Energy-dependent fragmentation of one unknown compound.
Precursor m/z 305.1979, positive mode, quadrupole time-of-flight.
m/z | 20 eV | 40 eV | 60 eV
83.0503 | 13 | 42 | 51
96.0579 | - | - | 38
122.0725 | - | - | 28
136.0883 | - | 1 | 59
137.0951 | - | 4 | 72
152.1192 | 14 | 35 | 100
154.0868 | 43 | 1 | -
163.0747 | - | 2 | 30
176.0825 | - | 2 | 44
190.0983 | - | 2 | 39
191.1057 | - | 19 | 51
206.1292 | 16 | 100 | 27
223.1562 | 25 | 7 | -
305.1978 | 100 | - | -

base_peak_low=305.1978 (C16H25N4O2+); base_peak_high=152.1192 (C8H14N3+)
Adduct	[M+H]+
Formula	C16H24N4O2
Smiles	CC1CC1C(=O)NCCC(=O)Nc1cnc(C(C)(C)C)nc1
